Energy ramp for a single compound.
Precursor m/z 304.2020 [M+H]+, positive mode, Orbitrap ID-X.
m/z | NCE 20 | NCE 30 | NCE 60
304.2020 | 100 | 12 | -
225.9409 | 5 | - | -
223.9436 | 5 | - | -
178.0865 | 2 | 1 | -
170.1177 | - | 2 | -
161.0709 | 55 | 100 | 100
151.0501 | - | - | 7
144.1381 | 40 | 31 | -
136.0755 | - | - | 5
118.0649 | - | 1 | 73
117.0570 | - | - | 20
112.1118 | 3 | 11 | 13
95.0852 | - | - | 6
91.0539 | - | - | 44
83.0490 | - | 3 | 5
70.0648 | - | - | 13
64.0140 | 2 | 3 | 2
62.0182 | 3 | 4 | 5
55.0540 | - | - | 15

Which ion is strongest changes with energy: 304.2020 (C17H26N3O2+) at the low end, 161.0709 (C9H9N2O+) at the high end.
Assign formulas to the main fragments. 161.0709 C9H9N2O+, 144.1381 C8H18NO+, 118.0649 C8H8N+, 117.0570 C8H7N+, 112.1118 C7H14N+, 91.0539 C7H7+, 70.0648 C4H8N+, 55.0540 C4H7+
Which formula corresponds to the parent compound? C17H25N3O2
Write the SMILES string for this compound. C1CC1c1cccc(NC(=O)N2CCC(OC)C(C)(C)C2)n1
